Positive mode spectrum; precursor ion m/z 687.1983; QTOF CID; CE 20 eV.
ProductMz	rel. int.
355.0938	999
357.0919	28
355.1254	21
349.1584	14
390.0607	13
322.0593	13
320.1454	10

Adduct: [2M+Na]+
Formula: C16H17ClN4O2
